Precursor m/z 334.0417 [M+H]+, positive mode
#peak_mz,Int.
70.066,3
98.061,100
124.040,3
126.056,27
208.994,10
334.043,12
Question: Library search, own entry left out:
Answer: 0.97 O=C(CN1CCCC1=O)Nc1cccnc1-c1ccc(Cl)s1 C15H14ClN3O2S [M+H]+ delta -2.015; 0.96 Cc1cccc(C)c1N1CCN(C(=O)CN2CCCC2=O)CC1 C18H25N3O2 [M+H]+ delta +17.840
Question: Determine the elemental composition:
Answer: C15H12ClN3O2S
Question: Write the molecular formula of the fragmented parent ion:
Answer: C15H13ClN3O2S+
Question: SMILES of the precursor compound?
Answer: CN1CC(c2nc(-c3sc4ccccc4c3Cl)no2)CC1=O
Question: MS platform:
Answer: Bruker timsTOF Pro 2
Question: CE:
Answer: 20/40/60 eV combined
Question: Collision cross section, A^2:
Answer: 181.1
